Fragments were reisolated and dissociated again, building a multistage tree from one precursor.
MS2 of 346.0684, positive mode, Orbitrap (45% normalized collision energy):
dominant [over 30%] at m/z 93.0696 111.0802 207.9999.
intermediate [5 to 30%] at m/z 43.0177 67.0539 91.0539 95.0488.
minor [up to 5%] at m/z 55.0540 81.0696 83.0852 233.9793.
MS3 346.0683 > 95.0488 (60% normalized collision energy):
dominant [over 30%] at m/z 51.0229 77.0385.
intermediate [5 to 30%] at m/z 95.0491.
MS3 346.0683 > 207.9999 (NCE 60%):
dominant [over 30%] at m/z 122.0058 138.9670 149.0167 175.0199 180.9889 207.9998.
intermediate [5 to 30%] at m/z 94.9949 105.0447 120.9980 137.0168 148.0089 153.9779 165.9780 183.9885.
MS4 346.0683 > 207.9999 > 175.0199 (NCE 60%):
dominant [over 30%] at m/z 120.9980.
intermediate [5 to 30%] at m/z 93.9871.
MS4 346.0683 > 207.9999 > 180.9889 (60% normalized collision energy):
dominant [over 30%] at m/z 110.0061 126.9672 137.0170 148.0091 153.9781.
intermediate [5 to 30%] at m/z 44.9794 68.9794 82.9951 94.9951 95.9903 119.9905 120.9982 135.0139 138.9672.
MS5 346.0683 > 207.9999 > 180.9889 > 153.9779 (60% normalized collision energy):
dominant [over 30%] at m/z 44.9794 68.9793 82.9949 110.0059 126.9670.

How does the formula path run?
C16H16N3O2S2+ -(C10H9N3OS2)-> C6H7O+
C16H16N3O2S2+ -(C8H10O2)-> C8H6N3S2+ -(HS)-> C8H5N3S+
C16H16N3O2S2+ -(C8H10O2)-> C8H6N3S2+ -(CHN)-> C7H5N2S2+ -(CHN)-> C6H4NS2+
- Identify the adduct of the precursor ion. [M+H]+
- Empirical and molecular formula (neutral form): C16H15N3O2S2
- Which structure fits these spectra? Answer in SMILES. C1OC(C(=O)Nc2nc3ccc4scnc4c3s2)C2CCCC12
